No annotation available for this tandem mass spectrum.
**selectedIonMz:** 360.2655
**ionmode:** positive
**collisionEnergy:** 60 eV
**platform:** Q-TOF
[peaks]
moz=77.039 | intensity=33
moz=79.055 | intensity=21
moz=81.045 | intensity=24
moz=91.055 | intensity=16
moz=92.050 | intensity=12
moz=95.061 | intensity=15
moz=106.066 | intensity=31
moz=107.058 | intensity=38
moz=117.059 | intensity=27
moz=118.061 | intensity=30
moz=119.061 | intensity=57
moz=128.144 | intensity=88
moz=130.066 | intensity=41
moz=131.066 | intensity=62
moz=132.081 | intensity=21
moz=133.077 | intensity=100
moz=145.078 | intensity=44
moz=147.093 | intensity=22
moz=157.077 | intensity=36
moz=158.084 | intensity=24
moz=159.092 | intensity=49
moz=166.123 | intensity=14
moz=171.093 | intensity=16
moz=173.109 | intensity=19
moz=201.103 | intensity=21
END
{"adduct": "[M+H]+", "formula": "C21H33N3O2", "smiles": "CCC1(CC)CCN(C(=O)C2C3CCC2(c2ccnn2CCOC)C3)C1", "name": "5-[5-(3,3-diethylpyrrolidine-1-carbonyl)bicyclo[2.1.1]hexan-1-yl]-1-(2-methoxyethyl)-1H-pyrazole"}
